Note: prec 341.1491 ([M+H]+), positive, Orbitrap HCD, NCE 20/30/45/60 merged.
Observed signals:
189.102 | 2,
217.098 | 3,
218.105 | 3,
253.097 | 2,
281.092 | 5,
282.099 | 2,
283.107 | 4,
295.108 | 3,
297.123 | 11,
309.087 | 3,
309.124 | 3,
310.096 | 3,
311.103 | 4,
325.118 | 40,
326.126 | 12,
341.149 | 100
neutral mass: 340.1423
formula: C19H20N2O4
name: 2-(6,7-dimethoxy-2-quinolinyl)-4,5-dimethoxyphenylamine
smiles: COc1cc(N)c(-c2ccc3cc(OC)c(OC)cc3n2)cc1OC
